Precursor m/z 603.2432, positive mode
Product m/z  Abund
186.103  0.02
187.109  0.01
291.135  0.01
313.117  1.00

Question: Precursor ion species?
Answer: [2M+Na]+
Question: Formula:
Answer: C15H18N2O4
Question: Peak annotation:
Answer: 313.117 C15H18N2NaO4+
Question: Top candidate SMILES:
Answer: O=c1oc2c(C(=O)NCC3CCCOC3)cccc2n1C
Question: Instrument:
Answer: Bruker timsTOF Pro 2
Question: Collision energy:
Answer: 60 eV
Question: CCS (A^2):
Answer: 222.0
